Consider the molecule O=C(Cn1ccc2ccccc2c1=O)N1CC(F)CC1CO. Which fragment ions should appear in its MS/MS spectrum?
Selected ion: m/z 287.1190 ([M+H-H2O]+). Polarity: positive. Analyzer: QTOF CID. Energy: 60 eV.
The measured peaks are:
+++ above 30% of base peak:
128.050 [C6H7FNO+]
++ 5-30%:
67.042 [C4H5N+] / 158.057
+ below 5%:
77.040 / 101.038 / 114.074 / 151.052
Collision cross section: 160.1
